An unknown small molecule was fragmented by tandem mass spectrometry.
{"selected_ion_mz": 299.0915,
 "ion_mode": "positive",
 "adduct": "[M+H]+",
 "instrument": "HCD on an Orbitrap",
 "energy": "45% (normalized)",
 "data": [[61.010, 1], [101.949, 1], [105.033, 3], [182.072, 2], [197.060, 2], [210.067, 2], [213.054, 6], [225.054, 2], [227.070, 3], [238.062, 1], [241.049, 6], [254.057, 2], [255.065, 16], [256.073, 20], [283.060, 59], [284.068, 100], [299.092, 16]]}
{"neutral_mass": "298.0841", "fragments": "284.068 C16H12O5+; 283.060 C16H11O5+; 256.073 C15H12O4+", "formula": "C17H14O5", "np_class": "Shikimates and Phenylpropanoids; Flavonoids; Flavonols", "name": "5-Hydroxy-3,7-dimethoxyflavone", "smiles": "COc1cc(O)c2c(=O)c(OC)c(-c3ccccc3)oc2c1"}
